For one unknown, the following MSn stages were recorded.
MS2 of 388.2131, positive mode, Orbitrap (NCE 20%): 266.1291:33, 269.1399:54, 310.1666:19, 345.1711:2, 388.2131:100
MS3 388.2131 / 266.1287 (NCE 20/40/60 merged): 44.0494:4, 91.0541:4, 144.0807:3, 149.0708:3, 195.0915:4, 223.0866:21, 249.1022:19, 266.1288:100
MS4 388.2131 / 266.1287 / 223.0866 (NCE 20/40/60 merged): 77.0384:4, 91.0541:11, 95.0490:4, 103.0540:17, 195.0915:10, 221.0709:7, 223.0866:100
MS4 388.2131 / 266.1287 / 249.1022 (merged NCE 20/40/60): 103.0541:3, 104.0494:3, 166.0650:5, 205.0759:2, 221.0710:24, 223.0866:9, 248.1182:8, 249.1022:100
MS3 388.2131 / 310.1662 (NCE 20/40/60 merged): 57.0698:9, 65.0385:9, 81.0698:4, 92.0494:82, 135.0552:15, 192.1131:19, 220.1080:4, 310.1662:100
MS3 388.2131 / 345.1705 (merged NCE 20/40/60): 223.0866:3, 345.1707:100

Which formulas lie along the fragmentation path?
C23H26N5O+, minus C7H10N2 gives C16H16N3O+, minus C2H5N gives C14H11N2O+
C23H26N5O+, minus C7H10N2 gives C16H16N3O+, minus H3N gives C16H13N2O+
C23H26N5O+, minus C6H6 gives C17H20N5O+
C23H26N5O+, minus C2H5N gives C21H21N4O+
1. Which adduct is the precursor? [M+H]+
2. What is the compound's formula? C23H25N5O
3. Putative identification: 2-(3-PHENYLPIPERAZIN-1-YL)-N-[2-(PYRIDIN-3-YL)ETHYL]PYRIDINE-3-CARBOXAMIDE
4. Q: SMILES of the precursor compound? O=C(NCCc1cccnc1)c1cccnc1N1CCNC(c2ccccc2)C1
